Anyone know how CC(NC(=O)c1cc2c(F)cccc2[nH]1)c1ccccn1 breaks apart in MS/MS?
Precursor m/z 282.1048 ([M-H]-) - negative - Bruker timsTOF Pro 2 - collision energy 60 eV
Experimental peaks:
      M/Z Rel. Int. annotation
 113.0275        10    C8H3N-
 114.0352       100    C8H4N-
 133.0346         9   C8H4FN-
 134.0414        64   C8H5FN-
CCS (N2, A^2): 170.2
